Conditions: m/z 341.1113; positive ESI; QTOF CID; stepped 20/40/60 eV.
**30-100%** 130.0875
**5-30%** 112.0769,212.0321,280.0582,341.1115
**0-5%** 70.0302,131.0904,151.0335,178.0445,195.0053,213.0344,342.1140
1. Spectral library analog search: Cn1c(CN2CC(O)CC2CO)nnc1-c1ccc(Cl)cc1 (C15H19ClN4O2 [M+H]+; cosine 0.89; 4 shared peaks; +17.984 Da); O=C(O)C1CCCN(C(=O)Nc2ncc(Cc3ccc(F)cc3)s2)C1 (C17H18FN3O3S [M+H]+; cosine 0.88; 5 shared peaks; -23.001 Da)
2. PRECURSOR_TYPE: [M+H]+
3. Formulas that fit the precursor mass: C14H17F5N2S (+2.2 ppm), C14H20N4O2S2 (+3.7 ppm), C11H16ClF3N6O (+4.1 ppm), C10H16F3N6O2P (+4.6 ppm); 87 CHNOPSFCl formulas within 10 ppm
4. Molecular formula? C14H20N4O2S2
5. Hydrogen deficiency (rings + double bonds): 7
6. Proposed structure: Cc1sc2nc(SCCCC(=O)NCCO)nc(N)c2c1C
